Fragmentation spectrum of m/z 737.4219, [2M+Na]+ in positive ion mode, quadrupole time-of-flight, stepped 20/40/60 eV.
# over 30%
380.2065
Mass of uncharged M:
357.2165
Molecular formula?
C19H27N5O2
Parent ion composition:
C38H54N10NaO4+
Annotate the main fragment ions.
380.2065 C19H27N5NaO2+
